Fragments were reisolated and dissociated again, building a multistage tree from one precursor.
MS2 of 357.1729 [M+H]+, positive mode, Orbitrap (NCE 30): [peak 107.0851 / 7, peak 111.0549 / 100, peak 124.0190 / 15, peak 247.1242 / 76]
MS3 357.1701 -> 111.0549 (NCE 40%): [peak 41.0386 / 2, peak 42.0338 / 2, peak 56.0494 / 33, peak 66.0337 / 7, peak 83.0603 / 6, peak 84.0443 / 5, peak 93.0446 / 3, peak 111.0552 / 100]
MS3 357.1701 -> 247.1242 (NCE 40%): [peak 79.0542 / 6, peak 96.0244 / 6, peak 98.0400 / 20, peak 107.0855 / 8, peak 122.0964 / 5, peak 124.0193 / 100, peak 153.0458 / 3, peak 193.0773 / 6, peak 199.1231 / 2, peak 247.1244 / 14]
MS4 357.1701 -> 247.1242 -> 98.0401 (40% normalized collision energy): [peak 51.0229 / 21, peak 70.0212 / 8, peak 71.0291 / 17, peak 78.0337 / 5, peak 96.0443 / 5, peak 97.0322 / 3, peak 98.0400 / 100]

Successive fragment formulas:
C19H22FN4O2+ -(C14H15FN2O)-> C5H7N2O+
C19H22FN4O2+ -(C5H6N2O)-> C14H16FN2O+ -(C9H11NO)-> C5H5FN+
Q: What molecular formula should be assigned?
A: C19H21FN4O2
Q: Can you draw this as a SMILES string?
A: Cc1cnc(OCC23CCCC2CN(C(=O)c2ccncc2F)C3)nc1
